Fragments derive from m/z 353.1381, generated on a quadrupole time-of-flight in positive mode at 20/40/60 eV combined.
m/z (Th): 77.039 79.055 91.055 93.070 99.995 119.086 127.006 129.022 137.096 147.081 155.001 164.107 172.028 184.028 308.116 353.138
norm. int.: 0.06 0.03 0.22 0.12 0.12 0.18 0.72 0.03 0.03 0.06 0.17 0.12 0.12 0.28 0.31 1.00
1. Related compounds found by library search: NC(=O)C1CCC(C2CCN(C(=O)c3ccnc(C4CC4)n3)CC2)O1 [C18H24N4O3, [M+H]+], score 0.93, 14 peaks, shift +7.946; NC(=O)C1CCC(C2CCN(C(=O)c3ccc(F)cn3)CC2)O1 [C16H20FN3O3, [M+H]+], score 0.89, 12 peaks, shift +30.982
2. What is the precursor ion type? [M+H]+
3. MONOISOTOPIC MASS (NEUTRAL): 352.1302
4. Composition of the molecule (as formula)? C16H21ClN4O3
5. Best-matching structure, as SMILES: Cc1ncc(Cl)c(C(=O)N2CCC(C3CCC(C(N)=O)O3)CC2)n1
